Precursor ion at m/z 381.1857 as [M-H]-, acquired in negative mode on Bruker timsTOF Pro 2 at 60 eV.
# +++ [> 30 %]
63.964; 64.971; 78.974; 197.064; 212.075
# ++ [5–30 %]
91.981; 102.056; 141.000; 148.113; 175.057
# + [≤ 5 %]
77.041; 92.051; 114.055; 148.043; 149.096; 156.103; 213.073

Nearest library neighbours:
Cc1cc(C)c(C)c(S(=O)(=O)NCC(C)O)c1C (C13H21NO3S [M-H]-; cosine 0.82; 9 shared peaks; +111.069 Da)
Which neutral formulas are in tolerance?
C19H36ClFS2 (-0.3 ppm), C19H30N2O4S (+0.9 ppm), C12H24F6N6O (+3.7 ppm); 68 CHNOPSFCl formulas within 10 ppm
Give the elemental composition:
C19H30N2O4S
Looking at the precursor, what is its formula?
C19H29N2O4S-
Write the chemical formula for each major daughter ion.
212.075 C10H14NO2S-, 197.064 C10H13O2S-, 78.974 HNO2S-, 64.971 HO2S-, 63.964 O2S-
Key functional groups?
carboxylic acid, tertiary amine, sulfonamide, benzene ring, piperidine
Translate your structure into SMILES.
CCN(CC(=O)O)C1CCN(S(=O)(=O)c2ccccc2C(C)(C)C)CC1
